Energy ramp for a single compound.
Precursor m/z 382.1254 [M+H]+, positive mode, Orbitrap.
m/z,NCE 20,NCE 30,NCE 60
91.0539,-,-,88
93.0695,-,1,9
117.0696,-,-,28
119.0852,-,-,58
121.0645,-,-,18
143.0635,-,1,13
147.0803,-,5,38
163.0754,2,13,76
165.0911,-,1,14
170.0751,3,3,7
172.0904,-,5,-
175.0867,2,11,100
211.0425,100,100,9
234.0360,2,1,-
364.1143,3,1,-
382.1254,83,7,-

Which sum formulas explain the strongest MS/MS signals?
211.0425 C10H11O3S+, 147.0803 C10H11O+, 143.0635 C6H11N2S+, 119.0852 C9H11+, 117.0696 C9H9+, 91.0539 C7H7+
State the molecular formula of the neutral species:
C17H23N3O3S2
Best-matching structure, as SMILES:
CC1(C)Cc2cc(S(=O)(=O)NCc3nnc(C(C)(C)C)s3)ccc2O1
